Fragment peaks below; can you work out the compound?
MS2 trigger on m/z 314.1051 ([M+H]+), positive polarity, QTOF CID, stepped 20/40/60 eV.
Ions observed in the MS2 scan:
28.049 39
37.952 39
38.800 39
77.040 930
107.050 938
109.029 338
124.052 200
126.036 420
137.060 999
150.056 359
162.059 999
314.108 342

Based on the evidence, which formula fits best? C14H19NO5S
SMILES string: COc1ccc(OCC(=O)NCC2CCS(=O)(=O)C2)cc1
